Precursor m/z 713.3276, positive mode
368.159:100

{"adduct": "[2M+Na]+", "neutral_mass": "345.1689", "formula": "C18H23N3O4", "instrument": "Bruker timsTOF Pro 2", "collision_energy": "20/40/60 eV combined", "ccs": "264.8"}
